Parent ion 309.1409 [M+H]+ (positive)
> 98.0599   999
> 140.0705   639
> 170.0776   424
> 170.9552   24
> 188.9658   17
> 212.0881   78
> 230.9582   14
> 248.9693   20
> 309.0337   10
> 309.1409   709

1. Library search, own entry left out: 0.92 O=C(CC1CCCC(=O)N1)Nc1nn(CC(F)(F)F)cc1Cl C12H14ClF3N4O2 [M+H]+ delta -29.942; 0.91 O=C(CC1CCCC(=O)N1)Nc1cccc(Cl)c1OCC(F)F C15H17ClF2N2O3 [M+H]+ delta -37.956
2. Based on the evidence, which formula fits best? C16H18F2N2O2
3. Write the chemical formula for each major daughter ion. 170.0776 C9H10F2N+, 140.0705 C7H10NO2+, 98.0599 C5H8NO+
4. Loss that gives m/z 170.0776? C7H9NO2
5. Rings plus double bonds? 8
6. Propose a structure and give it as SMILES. C(C(=O)N1CCCc2cc(F)c(F)cc21)C1CCCC(=O)N1
7. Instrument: Orbitrap ID-X
8. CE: NCE 20
